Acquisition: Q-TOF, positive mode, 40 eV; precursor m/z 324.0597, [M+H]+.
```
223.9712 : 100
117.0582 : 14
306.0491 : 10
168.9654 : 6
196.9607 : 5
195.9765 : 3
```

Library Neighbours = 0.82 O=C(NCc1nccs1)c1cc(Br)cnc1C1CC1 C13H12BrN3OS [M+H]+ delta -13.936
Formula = C15H18BrNO2
Rdbe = 7
Smiles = O=C(C1CCCC(O)C1)N1Cc2ccc(Br)cc2C1
Name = 3-(5-bromo-2,3-dihydro-1H-isoindole-2-carbonyl)cyclohexan-1-ol
